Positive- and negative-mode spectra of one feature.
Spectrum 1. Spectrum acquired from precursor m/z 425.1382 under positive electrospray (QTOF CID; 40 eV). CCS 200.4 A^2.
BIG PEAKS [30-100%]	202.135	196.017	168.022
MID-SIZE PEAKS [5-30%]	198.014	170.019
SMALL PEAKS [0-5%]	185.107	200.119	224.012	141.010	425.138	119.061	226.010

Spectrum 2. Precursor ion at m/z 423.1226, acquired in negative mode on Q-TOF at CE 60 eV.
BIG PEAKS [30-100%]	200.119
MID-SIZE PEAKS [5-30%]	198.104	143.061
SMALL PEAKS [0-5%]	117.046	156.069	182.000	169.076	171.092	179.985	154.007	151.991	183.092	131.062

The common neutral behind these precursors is 424.1309 from 425.1382 as [M+H]+, 424.1299 from 423.1226 as [M-H]-.
Formula	C22H21ClN4O3
Fragments	from the [M+H]+ precursor, 202.135 C12H16N3+, 200.119 C12H14N3+, 196.017 C9H7ClNO2+, 185.107 C12H13N2+, 168.022 C8H7ClNO+
Smiles	O=C(CN1C(=O)COc2ccc(Cl)cc21)N1CCC(c2nc3ccccc3[nH]2)CC1
